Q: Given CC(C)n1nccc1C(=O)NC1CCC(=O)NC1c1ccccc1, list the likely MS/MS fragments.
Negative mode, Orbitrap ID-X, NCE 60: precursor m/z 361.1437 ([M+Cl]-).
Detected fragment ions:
41.998[287] (CNO-)
67.030[648] (C3H3N2-)
227.105[999]
